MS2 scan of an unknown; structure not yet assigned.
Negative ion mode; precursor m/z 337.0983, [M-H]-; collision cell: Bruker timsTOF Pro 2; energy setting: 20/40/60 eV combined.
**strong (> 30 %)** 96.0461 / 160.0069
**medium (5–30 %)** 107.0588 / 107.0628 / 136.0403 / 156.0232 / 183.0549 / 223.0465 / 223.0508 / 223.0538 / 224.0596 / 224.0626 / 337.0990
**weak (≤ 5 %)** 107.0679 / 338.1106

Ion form [M-H]-; neutral M computed as 337.0983 + 1.0073 = 338.1056.
Accurate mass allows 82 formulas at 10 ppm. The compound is C14H18N4O4S (+2.1 ppm, 8 rings plus double bonds).
Observed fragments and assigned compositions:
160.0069 C5H6NO3S-, loss of C9H11N3O
107.0628 C6H7N2-, loss of C8H10N2O4S
96.0461 C5H6NO-, loss of C9H11N3O3S
Record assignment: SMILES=c1(C)onc(C)c1S(=O)(=O)N(C)CC(=O)Nc1cccc(C)n1; formula=C14H18N4O4S
